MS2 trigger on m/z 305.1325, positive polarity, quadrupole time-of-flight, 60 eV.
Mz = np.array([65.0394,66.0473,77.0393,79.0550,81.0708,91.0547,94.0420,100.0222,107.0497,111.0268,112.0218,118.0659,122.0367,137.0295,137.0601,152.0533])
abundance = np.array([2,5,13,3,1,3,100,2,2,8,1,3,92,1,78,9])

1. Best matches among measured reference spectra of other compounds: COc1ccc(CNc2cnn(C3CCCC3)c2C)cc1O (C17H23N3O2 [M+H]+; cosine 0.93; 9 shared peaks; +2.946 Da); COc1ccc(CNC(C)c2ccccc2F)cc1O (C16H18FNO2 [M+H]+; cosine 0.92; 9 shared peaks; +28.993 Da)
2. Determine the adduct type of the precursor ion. [M+H]+
3. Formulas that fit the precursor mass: C16H20N2O2S (+2.2 ppm), C11H15F3N6O (-2.4 ppm), C15H22ClFO3 (+3.5 ppm); 42 CHNOPSFCl formulas within 10 ppm
4. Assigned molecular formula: C16H20N2O2S
5. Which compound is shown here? 2-methoxy-4-{[2-(2-methyl-1,3-thiazol-4-yl)pyrrolidin-1-yl]methyl}phenol
6. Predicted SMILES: COc1cc(CN2CCCC2c2csc(C)n2)ccc1O
